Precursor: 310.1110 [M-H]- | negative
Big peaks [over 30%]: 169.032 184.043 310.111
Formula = C15H21NO4S
Class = Benzene and substituted derivatives / Benzenesulfonamides
Smiles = Cc1ccc(C)c(S(=O)(=O)NC2(C(=O)O)CCCCC2)c1
Instrument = Orbitrap ID-X
Collision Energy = 20% (normalized)
